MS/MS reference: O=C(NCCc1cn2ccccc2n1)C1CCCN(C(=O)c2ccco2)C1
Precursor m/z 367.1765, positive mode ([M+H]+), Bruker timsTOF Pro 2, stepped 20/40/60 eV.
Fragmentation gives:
367.177 999 C20H23N4O3+
349.166 50 C20H21N4O2+
255.161 27 C15H19N4+
206.082 43 C11H12NO3+
178.087 56 C10H12NO2+
162.103 103 C9H12N3+
145.077 966 C9H9N2+
133.076 85 C8H9N2+
95.013 430 C5H3O2+
94.065 64 C6H8N+
78.034 48 C5H4N+
Collision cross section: 183.8
